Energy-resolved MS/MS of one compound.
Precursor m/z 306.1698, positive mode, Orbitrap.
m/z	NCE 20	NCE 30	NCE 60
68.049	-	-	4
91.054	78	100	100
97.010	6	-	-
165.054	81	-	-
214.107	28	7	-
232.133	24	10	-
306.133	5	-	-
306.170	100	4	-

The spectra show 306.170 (C17H24NO4+) as the strongest signal at low energy, with 91.054 (C7H7+) taking its place at high energy.
Question: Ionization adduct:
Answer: [M+H]+
Question: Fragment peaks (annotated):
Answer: 232.133 C14H18NO2+, 214.107 C10H16NO4+, 165.054 C9H9O3+, 91.054 C7H7+
Question: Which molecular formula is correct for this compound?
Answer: C17H23NO4
Question: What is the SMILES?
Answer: CCOC(=O)C1CCC(C(=O)OCC)N1Cc1ccccc1
